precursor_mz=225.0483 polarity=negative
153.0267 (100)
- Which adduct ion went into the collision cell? [M-H]-
- Molecular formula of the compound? C10H8F2N2O2
- Give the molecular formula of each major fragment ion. 153.0267 C7H3F2N2-
- Neutral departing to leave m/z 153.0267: C3H4O2
- Total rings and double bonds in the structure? 7
- Tentative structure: O=C(O)CCn1cnc2cc(F)c(F)cc21
- Which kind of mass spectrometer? Orbitrap ID-X
- Which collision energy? NCE 20%
